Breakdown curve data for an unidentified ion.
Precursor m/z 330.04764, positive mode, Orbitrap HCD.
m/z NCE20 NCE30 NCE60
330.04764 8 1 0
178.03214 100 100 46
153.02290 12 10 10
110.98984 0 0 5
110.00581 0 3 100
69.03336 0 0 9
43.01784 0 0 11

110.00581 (C5H4NS+) becomes the base peak at high energy, while 178.03214 (C9H8NOS+) holds that role at low energy.
adduct: [M+H]+
fragments: 178.03214 C9H8NOS+; 153.02290 C5H5N4S+; 110.00581 C5H4NS+
formula: C14H11N5OS2
smiles: Cc1oc(-c2cccs2)nc1CSc1ncnc2nc[nH]c12
